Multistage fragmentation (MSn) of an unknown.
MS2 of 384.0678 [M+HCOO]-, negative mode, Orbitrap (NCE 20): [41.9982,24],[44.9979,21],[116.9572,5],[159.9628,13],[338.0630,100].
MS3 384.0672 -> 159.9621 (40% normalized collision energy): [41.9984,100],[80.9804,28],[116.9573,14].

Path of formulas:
C17H19ClNO5S- -(C12H16O4)-> C5H3ClNOS-
Formula: C16H18ClNO3S
Smiles: Cc1ccc(C(CNC(=O)c2ccc(Cl)s2)OCCO)cc1
